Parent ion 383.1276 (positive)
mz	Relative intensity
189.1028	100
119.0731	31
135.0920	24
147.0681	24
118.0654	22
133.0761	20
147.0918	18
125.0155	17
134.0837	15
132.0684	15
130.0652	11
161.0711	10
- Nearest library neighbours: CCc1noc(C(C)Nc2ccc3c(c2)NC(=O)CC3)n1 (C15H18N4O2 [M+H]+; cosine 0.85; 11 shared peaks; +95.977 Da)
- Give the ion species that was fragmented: [M+H]+
- What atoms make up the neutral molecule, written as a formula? C20H19ClN4O2
- Which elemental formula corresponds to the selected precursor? C20H20ClN4O2+
- What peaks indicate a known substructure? 125.0155 = chlorobenzyl
- In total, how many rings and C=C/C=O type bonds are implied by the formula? 13
- Functional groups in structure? lactam, aniline nitrogen, benzene ring, aryl chloride
- Compound: 7-[(1-{3-[(4-chlorophenyl)methyl]-1,2,4-oxadiazol-5-yl}ethyl)amino]-1,2,3,4-tetrahydroquinolin-2-one
- Molecular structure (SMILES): CC(Nc1ccc2c(c1)NC(=O)CC2)c1nc(Cc2ccc(Cl)cc2)no1
- Which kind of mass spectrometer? Bruker timsTOF Pro 2
- Which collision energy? 60 eV
- CCS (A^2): 181.3
